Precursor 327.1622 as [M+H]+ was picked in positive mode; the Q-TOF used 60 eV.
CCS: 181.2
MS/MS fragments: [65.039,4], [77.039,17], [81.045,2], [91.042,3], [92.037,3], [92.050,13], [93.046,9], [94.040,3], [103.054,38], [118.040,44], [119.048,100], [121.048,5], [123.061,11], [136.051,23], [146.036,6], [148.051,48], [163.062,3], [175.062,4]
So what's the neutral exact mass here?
326.1543
Parent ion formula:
C18H20FN4O+
What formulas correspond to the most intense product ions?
148.051 C7H6N3O+; 118.040 C6H4N3+; 103.054 C8H7+
Deduce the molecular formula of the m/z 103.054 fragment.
C8H7+
What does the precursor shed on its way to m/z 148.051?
C11H14FN
Any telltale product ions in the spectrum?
77.039 = phenyl
What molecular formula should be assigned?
C18H19FN4O
Hydrogen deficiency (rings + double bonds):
11
Predicted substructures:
amide; benzene ring; pyridine; pyrazole; aryl fluoride
Candidate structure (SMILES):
CC(C)n1ncc2cc(C(=O)NCCc3ccc(F)cc3)cnc21
